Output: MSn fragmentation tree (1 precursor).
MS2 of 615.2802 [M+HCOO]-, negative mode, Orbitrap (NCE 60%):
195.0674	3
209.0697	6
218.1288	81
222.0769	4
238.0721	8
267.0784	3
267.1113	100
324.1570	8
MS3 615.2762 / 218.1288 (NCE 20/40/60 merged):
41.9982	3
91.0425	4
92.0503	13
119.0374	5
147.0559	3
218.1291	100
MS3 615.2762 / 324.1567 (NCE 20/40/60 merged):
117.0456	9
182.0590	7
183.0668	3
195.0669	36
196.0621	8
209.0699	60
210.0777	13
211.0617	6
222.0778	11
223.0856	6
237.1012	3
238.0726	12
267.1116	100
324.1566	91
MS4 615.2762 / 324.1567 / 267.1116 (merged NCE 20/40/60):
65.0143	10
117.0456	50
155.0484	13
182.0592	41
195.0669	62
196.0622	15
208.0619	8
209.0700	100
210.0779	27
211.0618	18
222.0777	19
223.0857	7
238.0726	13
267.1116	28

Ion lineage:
C30H35N10O5-, minus C18H19N7O4 gives C12H16N3O-
So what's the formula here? C29H34N10O3
Deduced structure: CCn1nnc2c(N3CCOCC3)nc(-c3ccc(NC(=O)Nc4ccc(C(=O)N5CCN(C)CC5)cc4)cc3)nc21
